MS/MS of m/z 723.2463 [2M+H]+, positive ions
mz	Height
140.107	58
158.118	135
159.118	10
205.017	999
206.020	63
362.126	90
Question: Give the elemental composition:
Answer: C18H20ClN3O3
Question: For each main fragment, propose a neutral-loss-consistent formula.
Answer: 362.126 C18H21ClN3O3+; 205.017 C10H6ClN2O+; 158.118 C8H16NO2+
Question: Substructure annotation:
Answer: carboxylic acid, amide, benzene ring, piperidine, pyrazole, aryl chloride
Question: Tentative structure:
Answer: O=C(O)CCC1CCCN(C(=O)c2c[nH]nc2-c2cccc(Cl)c2)C1
Question: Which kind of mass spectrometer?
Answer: Bruker timsTOF Pro 2
Question: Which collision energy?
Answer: 60 eV
Question: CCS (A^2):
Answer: 244.4
